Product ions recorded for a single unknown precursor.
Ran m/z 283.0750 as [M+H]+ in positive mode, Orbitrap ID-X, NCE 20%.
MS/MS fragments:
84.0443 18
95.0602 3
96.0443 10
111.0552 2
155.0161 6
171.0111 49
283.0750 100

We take [M+H]+, so the intact neutral weighs 283.0750 - 1.0073 = 282.0677 Da.
For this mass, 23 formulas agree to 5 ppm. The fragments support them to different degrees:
C10H8F2N6O2 +0.2 ppm, 100%
C12H14N2O4S +1.0 ppm, 100%
C13H7FN6O +4.2 ppm, 100%
No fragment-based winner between C12H14N2O4S and C10H8F2N6O2; C12H14N2O4S is assigned (+1.0 ppm, RDBE 7).
With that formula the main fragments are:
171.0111 C7H7O3S+, loss of C5H8N2O
155.0161 C7H7O2S+, loss of C5H8N2O2
96.0443 C5H6NO+, loss of C7H9NO3S
95.0602 C5H7N2+, loss of C7H8O4S
84.0443 C4H6NO+, loss of C8H9NO3S
Putative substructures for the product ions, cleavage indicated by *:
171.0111 *S(=O)(=O)c1ccc(OC)cc1
96.0443 *Cc1ocnc1C
84.0443 *c1ocnc1C
Formula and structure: C12H14N2O4S; COc1ccc(S(=O)(=O)NCc2ocnc2C)cc1
Alternative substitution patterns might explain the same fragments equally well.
